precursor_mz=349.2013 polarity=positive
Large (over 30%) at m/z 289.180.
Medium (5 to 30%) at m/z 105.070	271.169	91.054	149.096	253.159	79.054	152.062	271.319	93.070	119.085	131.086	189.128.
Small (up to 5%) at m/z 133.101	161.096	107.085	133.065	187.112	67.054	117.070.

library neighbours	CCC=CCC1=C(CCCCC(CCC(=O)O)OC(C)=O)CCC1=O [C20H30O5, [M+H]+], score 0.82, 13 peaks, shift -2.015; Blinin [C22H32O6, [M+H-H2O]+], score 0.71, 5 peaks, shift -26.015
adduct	[M+H]+
candidate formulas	C13H28N6O3S (-1.0 ppm), C20H28O5 (+1.0 ppm), C18H30F2O2S (+1.6 ppm), C21H29FOS (+4.9 ppm); 18 CHNOPSFCl formulas within 5 ppm
formula	C20H28O5
smiles	CCC=CCC1C(=O)C=CC1(CCCCC1CCC(=O)O1)OC(C)=O
instrument	Orbitrap ID-X, MSn scans merged into one pseudo-MS2
collision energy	stepped or merged NCE 15/20/40/60
